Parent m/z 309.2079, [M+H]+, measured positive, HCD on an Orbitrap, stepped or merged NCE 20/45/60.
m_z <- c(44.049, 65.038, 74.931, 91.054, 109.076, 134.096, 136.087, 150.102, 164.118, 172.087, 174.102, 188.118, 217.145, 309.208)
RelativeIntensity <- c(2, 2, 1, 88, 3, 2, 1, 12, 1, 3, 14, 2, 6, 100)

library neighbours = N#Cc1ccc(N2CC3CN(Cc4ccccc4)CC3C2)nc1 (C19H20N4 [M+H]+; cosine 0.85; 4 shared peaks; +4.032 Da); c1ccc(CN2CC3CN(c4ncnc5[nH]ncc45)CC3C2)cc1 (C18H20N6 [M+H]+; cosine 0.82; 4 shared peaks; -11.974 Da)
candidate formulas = C19H24N4 (+1.7 ppm), C16H25FN4O (-2.0 ppm), C9H22F2N10 (+3.0 ppm), C18H29ClN2 (-4.2 ppm), C15H32O4S (-4.9 ppm); 8 CHNOPSFCl formulas within 5 ppm
formula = C19H24N4
smiles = c1(C)cc(C)nc(N2CC3CN(Cc4ccccc4)CC3C2)n1
